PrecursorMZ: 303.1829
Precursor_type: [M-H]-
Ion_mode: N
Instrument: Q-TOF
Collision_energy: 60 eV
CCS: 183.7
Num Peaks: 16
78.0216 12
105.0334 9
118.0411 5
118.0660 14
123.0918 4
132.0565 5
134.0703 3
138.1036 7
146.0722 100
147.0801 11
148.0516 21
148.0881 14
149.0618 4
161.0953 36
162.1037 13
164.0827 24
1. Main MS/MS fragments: 164.0827 C8H10N3O-; 148.0881 C8H10N3-; 146.0722 C8H8N3-
2. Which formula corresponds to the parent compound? C16H24N4O2
3. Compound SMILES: Cc1cc(C(=O)Nc2cc(C(C)(C)C)nn2C(C)(C)C)on1
